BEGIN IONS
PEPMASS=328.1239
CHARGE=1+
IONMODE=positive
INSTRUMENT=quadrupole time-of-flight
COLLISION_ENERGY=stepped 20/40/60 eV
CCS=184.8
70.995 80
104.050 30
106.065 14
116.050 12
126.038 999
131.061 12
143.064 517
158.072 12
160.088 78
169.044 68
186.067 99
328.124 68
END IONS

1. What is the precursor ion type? [M+H]+
2. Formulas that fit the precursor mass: C11H12F3N9 (-0.5 ppm), C16H17N5OS (+3.8 ppm), C12H17N5O6 (-3.9 ppm), C14H19FN3O3P (+5.6 ppm); 50 CHNOPSFCl formulas within 10 ppm
3. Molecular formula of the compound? C16H17N5OS
4. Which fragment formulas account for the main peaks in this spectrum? 186.067 C10H8N3O+, 169.044 C7H9N2OS+, 160.088 C9H10N3+, 143.064 C6H11N2S+, 126.038 C6H8NS+
5. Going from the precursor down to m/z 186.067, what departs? C6H10N2S
6. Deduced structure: CCc1nc(CNC(=O)Nc2cnn(-c3ccccc3)c2)cs1
